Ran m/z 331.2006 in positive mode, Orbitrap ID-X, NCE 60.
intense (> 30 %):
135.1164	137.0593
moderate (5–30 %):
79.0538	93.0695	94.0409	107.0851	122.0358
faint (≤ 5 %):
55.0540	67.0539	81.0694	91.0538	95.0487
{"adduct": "[M+H]+", "candidate_formulas": "C15H30F3O2P (-0.7 ppm), C16H30ClF3O (-1.2 ppm), C19H26N2O3 (-3.1 ppm), C10H28FN6O3P (-3.4 ppm); 13 CHNOPSFCl formulas within 5 ppm", "formula": "C19H26N2O3", "precursor_ion": "C19H27N2O3+", "diagnostic_ions": "91.0538 = benzyl/tropylium", "smiles": "COc1ccc(CNC(=O)NC23CC4CC(CC(C4)C2)C3)cc1O"}
